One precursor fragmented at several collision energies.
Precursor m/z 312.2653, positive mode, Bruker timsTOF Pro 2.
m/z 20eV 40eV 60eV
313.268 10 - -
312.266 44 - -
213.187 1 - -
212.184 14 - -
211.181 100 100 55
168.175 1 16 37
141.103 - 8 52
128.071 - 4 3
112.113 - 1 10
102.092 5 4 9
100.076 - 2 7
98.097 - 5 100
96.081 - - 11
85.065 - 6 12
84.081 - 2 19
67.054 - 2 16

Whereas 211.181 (C12H23N2O+) is the most intense fragment under gentle conditions, 98.097 (C6H12N+) prevails under harsh ones.
adduct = [M+H]+
fragments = 211.181 C12H23N2O+; 168.175 C11H22N+; 141.103 C7H13N2O+; 98.097 C6H12N+; 96.081 C6H10N+; 85.065 C5H9O+; 84.081 C5H10N+; 67.054 C5H7+
formula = C17H33N3O2
smiles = CC(C)CCN1CCC(CNC(=O)N2CCCC2CO)CC1
